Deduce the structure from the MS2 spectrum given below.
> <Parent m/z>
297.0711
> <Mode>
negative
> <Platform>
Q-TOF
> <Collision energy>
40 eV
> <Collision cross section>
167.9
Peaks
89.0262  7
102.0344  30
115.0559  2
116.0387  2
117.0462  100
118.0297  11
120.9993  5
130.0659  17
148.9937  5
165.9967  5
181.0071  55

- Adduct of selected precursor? [M-H]-
- Elemental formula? C16H14N2O2S
- Which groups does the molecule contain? nitrile; sulfonamide; benzene ring
- Putative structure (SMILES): N#Cc1cccc(S(=O)(=O)NC2CCc3ccccc32)c1
